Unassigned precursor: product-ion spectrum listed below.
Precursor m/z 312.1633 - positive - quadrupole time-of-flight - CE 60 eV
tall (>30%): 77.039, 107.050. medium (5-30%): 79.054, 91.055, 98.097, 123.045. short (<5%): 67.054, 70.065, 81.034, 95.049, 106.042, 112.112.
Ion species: [M+H]+. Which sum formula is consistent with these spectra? C16H25NO3S. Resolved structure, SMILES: CCOc1cc(C)ccc1S(=O)(=O)N1CC(C)CC(C)C1.
